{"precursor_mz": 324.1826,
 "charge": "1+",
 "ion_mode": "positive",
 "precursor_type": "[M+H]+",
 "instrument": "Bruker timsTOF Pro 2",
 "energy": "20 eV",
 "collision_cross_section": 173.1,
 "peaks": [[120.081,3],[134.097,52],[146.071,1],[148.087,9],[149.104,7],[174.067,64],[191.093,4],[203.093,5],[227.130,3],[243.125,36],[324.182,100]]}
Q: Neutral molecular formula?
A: C18H21N5O
Q: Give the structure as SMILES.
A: Cc1cc(C(=O)N2CCCC2c2cccn2C)c2cnn(C)c2n1
